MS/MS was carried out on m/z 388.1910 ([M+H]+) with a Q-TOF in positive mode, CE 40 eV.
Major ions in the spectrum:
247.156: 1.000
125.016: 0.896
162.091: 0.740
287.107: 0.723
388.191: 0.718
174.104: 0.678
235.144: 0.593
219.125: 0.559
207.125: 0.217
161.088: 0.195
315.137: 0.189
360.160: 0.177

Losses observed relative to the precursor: C2H4 (ethylene) to 360.160. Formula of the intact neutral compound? C20H26ClN5O. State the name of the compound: 4-[(3R)-3-{[(3-chlorophenyl)methyl]amino}pyrrolidin-1-yl]-N,N,5,6-tetramethylpyrimidine-2-carboxamide. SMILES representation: C1CC(NCc2cccc(Cl)c2)CN1c1nc(C(=O)N(C)C)nc(C)c1C.
